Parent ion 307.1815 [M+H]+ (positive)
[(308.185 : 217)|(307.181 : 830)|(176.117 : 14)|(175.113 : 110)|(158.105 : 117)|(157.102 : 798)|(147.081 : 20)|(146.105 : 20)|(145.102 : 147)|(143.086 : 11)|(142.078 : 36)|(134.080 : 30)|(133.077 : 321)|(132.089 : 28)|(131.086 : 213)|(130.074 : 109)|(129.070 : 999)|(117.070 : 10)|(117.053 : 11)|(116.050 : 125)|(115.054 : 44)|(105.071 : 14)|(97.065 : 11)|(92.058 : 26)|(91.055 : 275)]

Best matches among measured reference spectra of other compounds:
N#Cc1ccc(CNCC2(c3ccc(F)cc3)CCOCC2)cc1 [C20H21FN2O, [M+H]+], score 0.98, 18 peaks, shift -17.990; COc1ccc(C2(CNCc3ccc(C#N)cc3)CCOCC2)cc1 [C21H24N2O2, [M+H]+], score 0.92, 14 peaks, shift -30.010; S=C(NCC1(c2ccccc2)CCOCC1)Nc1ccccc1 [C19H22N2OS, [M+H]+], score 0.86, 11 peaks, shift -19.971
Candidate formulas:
C17H23FN2O2 (-0.4 ppm), C20H22N2O (+3.3 ppm), C10H20F2N8O (+4.6 ppm), C15H28FO3P (-5.8 ppm), C9H22N8O4 (-7.1 ppm); 17 CHNOPSFCl formulas within 10 ppm
Which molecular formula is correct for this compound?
C20H22N2O
RDBE:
11
Functional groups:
secondary amine, nitrile, benzene ring
Proposed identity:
4-({[(4-phenyloxan-4-yl)methyl]amino}methyl)benzonitrile
Output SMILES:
N#Cc1ccc(CNCC2(c3ccccc3)CCOCC2)cc1
Which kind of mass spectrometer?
Bruker timsTOF Pro 2
Collision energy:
20 eV
Collision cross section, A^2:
180.3
